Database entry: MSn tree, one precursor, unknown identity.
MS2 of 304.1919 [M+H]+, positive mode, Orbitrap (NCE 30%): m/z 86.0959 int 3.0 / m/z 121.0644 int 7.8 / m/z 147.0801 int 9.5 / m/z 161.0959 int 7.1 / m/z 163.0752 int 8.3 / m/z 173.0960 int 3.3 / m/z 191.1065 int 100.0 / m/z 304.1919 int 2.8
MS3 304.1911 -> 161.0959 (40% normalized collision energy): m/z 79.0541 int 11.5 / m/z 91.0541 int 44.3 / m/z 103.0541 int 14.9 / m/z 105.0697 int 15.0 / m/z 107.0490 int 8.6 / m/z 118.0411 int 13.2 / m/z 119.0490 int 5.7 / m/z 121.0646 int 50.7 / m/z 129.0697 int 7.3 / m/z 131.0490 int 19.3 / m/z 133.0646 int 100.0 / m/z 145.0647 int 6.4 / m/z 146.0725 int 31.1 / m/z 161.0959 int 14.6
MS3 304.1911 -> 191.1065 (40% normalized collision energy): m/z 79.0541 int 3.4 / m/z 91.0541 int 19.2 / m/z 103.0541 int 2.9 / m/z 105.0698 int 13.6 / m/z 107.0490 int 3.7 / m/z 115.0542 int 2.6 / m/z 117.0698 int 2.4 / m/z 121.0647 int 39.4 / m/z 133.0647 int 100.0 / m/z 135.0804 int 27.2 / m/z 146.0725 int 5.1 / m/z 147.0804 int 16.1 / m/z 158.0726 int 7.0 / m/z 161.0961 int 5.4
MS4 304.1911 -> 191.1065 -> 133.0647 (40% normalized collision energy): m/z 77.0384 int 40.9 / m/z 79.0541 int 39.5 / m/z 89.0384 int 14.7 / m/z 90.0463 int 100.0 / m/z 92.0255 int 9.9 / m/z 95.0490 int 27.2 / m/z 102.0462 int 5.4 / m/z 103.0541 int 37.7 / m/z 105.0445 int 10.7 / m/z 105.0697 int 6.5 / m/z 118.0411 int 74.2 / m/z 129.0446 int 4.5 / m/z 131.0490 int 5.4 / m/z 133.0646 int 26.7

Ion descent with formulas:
C18H26NO3+ -(C7H13NO2)-> C11H13O+
C18H26NO3+ -(C6H11NO)-> C12H15O2+ -(C3H6O)-> C9H9O+
- Write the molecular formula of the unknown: C18H25NO3
- Connectivity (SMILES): COc1ccc(C2(C(=O)N3CCCCC3)CCOCC2)cc1
